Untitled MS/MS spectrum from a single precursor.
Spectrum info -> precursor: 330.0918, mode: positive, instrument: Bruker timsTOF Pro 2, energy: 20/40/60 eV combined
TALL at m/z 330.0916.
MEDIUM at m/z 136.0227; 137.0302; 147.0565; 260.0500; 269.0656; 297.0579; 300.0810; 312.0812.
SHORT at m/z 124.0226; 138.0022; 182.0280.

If [M+H]+ is correct, the neutral compound is 330.0918 - 1.0073 = 329.0845 Da.
Of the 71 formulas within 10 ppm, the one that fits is C16H15N3O3S (+3.4 ppm, RDBE 11).
Key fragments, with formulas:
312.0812 C16H14N3O2S+, loss of water (H2O)
300.0810 C15H14N3O2S+, loss of formaldehyde (CH2O)
297.0579 C15H11N3O2S+, loss of CH5O
260.0500 C12H10N3O2S+, loss of C4H6O
147.0565 C8H7N2O+, loss of C8H9NO2S
137.0302 C7H7NS+, loss of C9H9N2O3
136.0227 C7H6NS+, loss of C9H10N2O3
Structural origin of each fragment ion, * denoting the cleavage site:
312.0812 *CCCC(*)c1ncc(-c2nc(-c3ccc(OC)cc3)no2)s1
300.0810 *c1ccc(-c2noc(-c3cnc(C4CCCO4)s3)n2)cc1
297.0579 *c1ccc(-c2noc(-c3cnc(C4CCCO4)s3)n2)cc1
260.0500 *c1ncc(-c2nc(-c3ccc(OC)cc3)no2)s1
Compound: 3-(4-methoxyphenyl)-5-[2-(oxolan-2-yl)-1,3-thiazol-5-yl]-1,2,4-oxadiazole. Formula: C16H15N3O3S. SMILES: COc1ccc(-c2noc(-c3cnc(C4CCCO4)s3)n2)cc1.
